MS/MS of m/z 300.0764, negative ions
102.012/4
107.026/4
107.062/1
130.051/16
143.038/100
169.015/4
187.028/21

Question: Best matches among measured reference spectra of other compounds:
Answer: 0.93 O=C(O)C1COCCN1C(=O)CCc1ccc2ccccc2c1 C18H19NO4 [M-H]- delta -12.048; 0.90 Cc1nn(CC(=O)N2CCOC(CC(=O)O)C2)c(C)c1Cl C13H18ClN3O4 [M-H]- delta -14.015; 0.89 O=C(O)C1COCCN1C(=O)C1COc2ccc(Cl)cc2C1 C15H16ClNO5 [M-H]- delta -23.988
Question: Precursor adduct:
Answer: [M-H]-
Question: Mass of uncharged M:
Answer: 301.0829
Question: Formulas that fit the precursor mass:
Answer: C8H17F2N5OS2 (-1.9 ppm), C12H16ClN3O4 (+2.5 ppm), C16H10F3N3 (+3.3 ppm); 44 CHNOPSFCl formulas within 10 ppm
Question: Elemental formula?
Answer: C12H16ClN3O4
Question: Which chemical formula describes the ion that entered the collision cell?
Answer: C12H15ClN3O4-
Question: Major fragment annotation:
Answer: 143.038 C6H8ClN2-; 130.051 C5H8NO3-
Question: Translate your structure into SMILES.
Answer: Cc1nn(CC(=O)N2CCOCC2C(=O)O)c(C)c1Cl
Question: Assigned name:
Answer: 4-[2-(4-chloro-3,5-dimethyl-1H-pyrazol-1-yl)acetyl]morpholine-3-carboxylic acid
Question: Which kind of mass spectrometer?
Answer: Bruker timsTOF Pro 2
Question: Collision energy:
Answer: 40 eV
Question: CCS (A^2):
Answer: 170.1
